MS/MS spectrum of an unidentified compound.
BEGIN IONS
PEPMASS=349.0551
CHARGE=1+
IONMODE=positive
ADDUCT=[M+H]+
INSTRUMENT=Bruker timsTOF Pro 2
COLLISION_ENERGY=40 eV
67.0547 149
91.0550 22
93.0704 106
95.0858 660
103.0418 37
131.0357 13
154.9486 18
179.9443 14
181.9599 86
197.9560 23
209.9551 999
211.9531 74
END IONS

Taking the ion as [M+H]+, the neutral mass is 349.0551 - 1.0073 = 348.0478 Da.
Allowing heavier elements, C16H17BrN2O2 fits at +1.4 ppm (RDBE 9).
Key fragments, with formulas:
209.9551 C8H5BrNO+, loss of C8H13NO
181.9599 C7H5BrN+, loss of C9H13NO2
95.0858 C7H11+, loss of C9H7BrN2O2
93.0704 C7H9+, loss of C9H9BrN2O2
67.0547 C5H7+, loss of C11H11BrN2O2
These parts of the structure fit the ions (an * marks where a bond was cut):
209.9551 *Cc1nc2cc(Br)ccc2o1
95.0858 *C(C1CC1)C1CC1
93.0704 *C(C1CC1)C1CC1
With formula C16H17BrN2O2, the structure that explains the spectrum is O=C(NCc1nc2cc(Br)ccc2o1)C(C1CC1)C1CC1.
